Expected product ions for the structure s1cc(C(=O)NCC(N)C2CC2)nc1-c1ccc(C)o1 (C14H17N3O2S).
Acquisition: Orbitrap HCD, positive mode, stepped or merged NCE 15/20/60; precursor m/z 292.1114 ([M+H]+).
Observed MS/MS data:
+++ (> 30 %) at m/z 275.0851, 120.0441.
++ (5–30 %) at m/z 164.0164, 292.1119, 67.0540, 209.0378.
+ (≤ 5 %) at m/z 257.0740, 221.0379, 65.0383, 258.0585, 274.1011.
